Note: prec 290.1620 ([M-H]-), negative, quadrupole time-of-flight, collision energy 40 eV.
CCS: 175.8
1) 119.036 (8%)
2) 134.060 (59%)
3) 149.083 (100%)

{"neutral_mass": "291.1695", "candidate_formulas": "C14H21N5O2 (-0.9 ppm), C13H25NO6 (+3.7 ppm), C12H26N3O3P (-6.5 ppm), C13H26ClN3O2 (-7.1 ppm); 10 CHNOPSFCl formulas within 10 ppm", "formula": "C14H21N5O2", "fragments": "149.083 C7H9N4-; 119.036 C5H3N4-", "smiles": "CCc1nn(C)c2[nH]nc(NC(=O)C3CCCOC3C)c12", "name": "(2S,3S)-N-{4-ethyl-6-methyl-1H,6H-[1,2]diazolo[3,4-c]pyrazol-3-yl}-2-methyloxane-3-carboxamide"}
